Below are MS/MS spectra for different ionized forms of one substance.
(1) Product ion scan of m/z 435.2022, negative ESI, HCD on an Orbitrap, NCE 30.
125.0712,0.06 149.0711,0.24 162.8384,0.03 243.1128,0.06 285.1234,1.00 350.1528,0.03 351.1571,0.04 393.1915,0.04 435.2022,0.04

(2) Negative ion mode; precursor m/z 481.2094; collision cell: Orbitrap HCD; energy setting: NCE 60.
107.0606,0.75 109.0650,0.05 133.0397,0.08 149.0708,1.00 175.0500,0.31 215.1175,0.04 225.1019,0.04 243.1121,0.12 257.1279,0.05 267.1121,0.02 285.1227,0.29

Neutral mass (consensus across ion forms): 436.2095 from 435.2022 as [M-H]-; 436.2112 from 481.2094 as [M+HCOO]-
Formula: C24H28N4O4
Smiles: CC(=O)Nc1cccc(NC(=O)C2CCC(C(=O)Nc3cccc(NC(C)=O)c3)CC2)c1
